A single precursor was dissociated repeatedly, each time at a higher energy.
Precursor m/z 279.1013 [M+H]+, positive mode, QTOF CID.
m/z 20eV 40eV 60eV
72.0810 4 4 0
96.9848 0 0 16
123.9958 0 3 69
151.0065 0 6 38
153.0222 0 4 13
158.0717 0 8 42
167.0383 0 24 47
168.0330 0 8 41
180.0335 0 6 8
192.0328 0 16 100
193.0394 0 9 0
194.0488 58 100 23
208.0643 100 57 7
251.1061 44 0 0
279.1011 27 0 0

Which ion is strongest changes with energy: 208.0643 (C10H11ClN3+) at the low end, 192.0328 (C9H7ClN3+) at the high end.
1. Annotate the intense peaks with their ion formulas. 251.1061 C12H16ClN4+, 208.0643 C10H11ClN3+, 194.0488 C9H9ClN3+, 192.0328 C9H7ClN3+, 168.0330 C7H7ClN3+, 167.0383 C8H8ClN2+, 158.0717 C9H8N3+, 153.0222 C7H6ClN2+
2. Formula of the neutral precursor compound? C13H15ClN4O
3. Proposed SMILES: CCN1CCN(c2nc(C)c(C#N)cc2Cl)CC1=O
